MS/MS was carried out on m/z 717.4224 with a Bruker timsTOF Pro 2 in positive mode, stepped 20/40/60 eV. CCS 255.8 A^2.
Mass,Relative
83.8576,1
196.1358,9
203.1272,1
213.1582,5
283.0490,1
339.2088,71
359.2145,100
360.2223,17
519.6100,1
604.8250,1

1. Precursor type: [2M+H]+
2. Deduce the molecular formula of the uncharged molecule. C18H28F2N2O3
3. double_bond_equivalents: 5
4. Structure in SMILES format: NC(=O)C1CCOC1CC1CCN(C(=O)C2CCC(F)(F)CC2)CC1
